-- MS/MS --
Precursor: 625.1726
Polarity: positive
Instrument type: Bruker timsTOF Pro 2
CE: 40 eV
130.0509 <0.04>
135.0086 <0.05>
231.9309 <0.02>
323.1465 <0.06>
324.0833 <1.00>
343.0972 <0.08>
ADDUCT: [2M+Na]+
NEUTRAL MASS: 301.0926
FORMULA: C14H14F3NO3
RDBE: 7
SMILES: FC(F)(F)c1ccc(C(C)NC(=O)C2CC2C(=O)O)cc1
